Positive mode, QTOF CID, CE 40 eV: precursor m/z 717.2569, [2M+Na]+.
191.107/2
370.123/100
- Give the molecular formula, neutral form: C19H19F2NO3
- Annotated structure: CC(C)C(NC(=O)c1ccc(F)cc1F)c1ccc2c(c1)OCCO2
- Identify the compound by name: N-[1-(2,3-dihydro-1,4-benzodioxin-6-yl)-2-methylpropyl]-2,4-difluorobenzamide
